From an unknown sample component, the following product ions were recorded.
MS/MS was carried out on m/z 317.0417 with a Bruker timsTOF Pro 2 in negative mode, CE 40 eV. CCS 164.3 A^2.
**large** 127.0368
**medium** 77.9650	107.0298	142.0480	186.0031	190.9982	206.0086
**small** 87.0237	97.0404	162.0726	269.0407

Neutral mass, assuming [M-H]-: 317.0417 + 1.0073 = 318.0490 Da.
89 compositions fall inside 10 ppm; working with C12H12F2N2O4S (+1.2 ppm; RDBE 7).
My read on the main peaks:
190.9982 C7H5F2O2S-, loss of C5H6N2O2
186.0031 C7H5FNO2S-, loss of C5H6FNO2
127.0368 C7H5F2-, loss of C5H6N2O4S
107.0298 C7H4F-, loss of C5H7FN2O4S
77.9650 NO2S-, loss of C12H11F2NO2
ID: c1(F)cc(C)c(F)cc1S(=O)(=O)NC1CCC(=O)NC1=O  FORMULA: C12H12F2N2O4S
